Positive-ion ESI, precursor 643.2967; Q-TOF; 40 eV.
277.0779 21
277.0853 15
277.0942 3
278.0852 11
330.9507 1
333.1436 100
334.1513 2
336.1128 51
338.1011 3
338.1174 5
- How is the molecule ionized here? [2M+Na]+
- Mass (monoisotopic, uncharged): 310.1542
- What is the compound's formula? C16H18N6O
- Label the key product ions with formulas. 333.1436 C16H18N6NaO+, 277.0853 C14H9N6O+
- Give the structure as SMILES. c1ccc2nc(NC(=O)c3nccnc3N)n(C(C)(C)C)c2c1
